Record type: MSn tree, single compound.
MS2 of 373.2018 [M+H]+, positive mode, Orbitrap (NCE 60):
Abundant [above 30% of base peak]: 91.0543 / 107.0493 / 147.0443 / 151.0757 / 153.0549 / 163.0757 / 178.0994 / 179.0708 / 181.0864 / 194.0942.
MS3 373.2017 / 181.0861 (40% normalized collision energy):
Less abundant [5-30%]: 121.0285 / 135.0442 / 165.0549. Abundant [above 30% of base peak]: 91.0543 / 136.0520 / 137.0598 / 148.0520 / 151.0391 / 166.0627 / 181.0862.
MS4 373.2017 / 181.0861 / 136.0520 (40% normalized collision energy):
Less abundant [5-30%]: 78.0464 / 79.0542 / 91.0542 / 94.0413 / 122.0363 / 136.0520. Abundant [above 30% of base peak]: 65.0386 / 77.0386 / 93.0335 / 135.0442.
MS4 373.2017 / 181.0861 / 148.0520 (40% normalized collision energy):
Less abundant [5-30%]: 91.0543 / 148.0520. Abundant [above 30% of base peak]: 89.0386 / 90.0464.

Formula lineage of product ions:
C22H29O5+, minus C12H16O2 gives C10H13O3+, minus C2H5O gives C8H8O2+
C22H29O5+, minus C12H16O2 gives C10H13O3+, minus CH5O gives C9H8O2+
Write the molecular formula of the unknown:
C22H28O5
Which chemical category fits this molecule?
Benzenoids > Benzene and substituted derivatives > Phenylpropanes
Write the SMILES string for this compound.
C=CCc1ccc(OC(C)Cc2cc(OC)c(OC)c(OC)c2)c(OC)c1
